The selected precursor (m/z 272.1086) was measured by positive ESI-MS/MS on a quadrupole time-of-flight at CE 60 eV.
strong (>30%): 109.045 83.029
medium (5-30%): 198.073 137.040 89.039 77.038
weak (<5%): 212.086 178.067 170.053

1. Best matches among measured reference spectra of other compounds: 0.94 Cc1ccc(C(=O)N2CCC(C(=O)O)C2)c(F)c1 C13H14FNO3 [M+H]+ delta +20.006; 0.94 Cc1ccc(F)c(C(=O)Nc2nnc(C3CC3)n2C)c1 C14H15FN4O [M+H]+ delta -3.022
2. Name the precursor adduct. [M+H-H2O]+
3. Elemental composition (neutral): C16H16FNO3
4. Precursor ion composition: C16H15FNO2+
5. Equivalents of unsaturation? 9
6. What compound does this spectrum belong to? 2-fluoro-N-[3-(hydroxymethyl)-4-methoxyphenyl]-3-methylbenzamide
7. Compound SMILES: COc1ccc(NC(=O)c2cccc(C)c2F)cc1CO
